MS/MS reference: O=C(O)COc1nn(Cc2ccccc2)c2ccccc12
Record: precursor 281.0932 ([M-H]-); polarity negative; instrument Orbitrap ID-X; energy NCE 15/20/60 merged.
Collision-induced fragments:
abundant [> 30 %]: m/z 132.0325, 223.0872
less abundant [5–30 %]: m/z 208.0762, 281.0923, 159.0560, 237.1029, 145.0403
